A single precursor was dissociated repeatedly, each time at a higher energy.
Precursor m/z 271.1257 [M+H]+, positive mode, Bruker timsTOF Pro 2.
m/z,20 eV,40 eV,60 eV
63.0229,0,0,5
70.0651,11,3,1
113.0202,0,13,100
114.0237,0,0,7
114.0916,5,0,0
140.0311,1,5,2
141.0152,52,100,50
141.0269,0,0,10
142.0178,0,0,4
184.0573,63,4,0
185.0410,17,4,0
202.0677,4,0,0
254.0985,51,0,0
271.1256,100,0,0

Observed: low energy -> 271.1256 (C13H17F2N2O2+) base peak; high energy -> 113.0202 (C6H3F2+) base peak.
Annotate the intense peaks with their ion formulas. 254.0985 C13H14F2NO2+; 185.0410 C9H7F2O2+; 184.0573 C9H8F2NO+; 141.0152 C7H3F2O+; 113.0202 C6H3F2+; 70.0651 C4H8N+. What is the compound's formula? C13H16F2N2O2. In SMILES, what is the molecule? CC(N)C1CN(C(=O)c2cccc(F)c2F)CCO1.
